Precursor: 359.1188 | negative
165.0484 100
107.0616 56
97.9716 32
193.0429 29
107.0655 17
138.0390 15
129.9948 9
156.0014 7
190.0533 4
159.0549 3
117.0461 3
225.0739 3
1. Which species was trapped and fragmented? [M-H]-
2. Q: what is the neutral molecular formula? C17H20N4O3S
3. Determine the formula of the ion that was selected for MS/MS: C17H19N4O3S-
4. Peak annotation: 165.0484 C8H9N2S-; 138.0390 C7H8NS-; 107.0616 C6H7N2-
5. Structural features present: ester; amide; methoxy; pyrazole; thiazole
6. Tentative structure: COC(=O)c1sc(NC(=O)c2cc(C3CC3)[nH]n2)nc1C1CCCC1
7. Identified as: methyl 4-cyclopentyl-2-(5-cyclopropyl-1H-pyrazole-3-amido)-1,3-thiazole-5-carboxylate
8. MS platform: Bruker timsTOF Pro 2
9. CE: 60 eV
10. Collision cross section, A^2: 196.7
